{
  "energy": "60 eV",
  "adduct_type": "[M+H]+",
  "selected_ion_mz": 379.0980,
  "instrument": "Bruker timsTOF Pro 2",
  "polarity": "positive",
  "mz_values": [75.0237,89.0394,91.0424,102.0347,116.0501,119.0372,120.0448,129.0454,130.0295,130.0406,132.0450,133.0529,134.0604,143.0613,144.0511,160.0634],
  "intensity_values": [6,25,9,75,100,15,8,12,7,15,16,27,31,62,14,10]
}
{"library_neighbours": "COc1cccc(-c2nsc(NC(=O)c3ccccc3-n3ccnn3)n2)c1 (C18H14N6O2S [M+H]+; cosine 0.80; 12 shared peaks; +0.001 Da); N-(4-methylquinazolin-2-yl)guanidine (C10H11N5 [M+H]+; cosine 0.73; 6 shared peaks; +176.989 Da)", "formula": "C18H14N6O2S", "smiles": "COc1ccc(-c2nsc(NC(=O)c3ccccc3-n3ccnn3)n2)cc1"}
